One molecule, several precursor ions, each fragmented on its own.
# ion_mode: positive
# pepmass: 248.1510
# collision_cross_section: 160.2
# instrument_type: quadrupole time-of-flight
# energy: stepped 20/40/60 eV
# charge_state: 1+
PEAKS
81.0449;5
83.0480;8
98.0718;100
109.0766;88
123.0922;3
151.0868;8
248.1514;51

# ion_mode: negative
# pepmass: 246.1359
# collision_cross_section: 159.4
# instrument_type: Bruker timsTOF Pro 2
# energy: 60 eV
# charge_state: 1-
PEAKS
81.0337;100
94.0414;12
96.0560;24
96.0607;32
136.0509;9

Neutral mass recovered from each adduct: 247.1437 from 248.1510 as [M+H]+, 247.1432 from 246.1359 as [M-H]-.
Assigned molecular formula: C12H17N5O
Main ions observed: from the [M-H]- precursor, 136.0509 C6H6N3O-; 96.0560 C4H6N3-; 94.0414 C4H4N3-
Proposed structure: Cc1c(CCC(=O)Nc2ccnn2C)cnn1C
Which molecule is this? 3-(1,5-dimethyl-1H-pyrazol-4-yl)-N-(1-methyl-1H-pyrazol-5-yl)propanamide
